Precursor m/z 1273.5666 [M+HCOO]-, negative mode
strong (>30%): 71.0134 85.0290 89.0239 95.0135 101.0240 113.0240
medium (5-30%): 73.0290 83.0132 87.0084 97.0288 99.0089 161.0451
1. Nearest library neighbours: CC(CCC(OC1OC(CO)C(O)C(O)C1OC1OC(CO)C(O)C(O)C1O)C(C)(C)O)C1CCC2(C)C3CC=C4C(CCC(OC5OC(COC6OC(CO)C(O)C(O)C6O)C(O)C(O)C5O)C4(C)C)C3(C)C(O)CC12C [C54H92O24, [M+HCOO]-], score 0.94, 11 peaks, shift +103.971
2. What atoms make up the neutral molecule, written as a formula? C56H92O29
3. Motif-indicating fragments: 113.0240 = hexuronic-acid or hexose ring fragment
4. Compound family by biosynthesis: Terpenoids / Steroids / Spirostane steroids
5. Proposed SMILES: CC1CCC2(OC1)OC1C(O)C3C4CCC5CC(OC6OC(CO)C(OC7OC(CO)C(O)C(OC8OCC(O)C(O)C8O)C7OC7OC(CO)C(O)C(OC8OC(CO)C(O)C(O)C8O)C7O)C(O)C6O)C(O)CC5(C)C4CCC3(C)C1C2C
6. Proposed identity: Digitonin
7. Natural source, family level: Plantaginaceae
8. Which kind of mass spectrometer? Orbitrap ID-X
9. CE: NCE 60%
